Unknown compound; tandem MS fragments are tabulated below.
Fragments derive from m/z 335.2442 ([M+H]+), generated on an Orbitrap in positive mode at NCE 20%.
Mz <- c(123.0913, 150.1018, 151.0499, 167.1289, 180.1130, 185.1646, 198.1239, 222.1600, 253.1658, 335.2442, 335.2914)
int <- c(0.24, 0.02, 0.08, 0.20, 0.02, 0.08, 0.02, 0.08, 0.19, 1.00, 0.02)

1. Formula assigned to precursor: C18H31N4O2+
2. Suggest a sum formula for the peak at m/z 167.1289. C8H15N4+
3. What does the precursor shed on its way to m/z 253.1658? C6H10
4. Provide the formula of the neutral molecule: C18H30N4O2
5. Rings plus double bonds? 6
6. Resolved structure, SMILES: CCC(OC1CCCCC1)C(=O)NC(C)c1nnc2n1CCCC2
